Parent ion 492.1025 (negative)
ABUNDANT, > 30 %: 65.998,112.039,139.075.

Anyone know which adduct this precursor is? [M-H]-. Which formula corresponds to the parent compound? C23H28BrNO6. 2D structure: NC1=C(C(=O)OCC)C(c2cc(Br)c(OC)c(OCC)c2)C2=C(CC(C)(C)CC2=O)O1. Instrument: Orbitrap ID-X. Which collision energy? 60% (normalized).
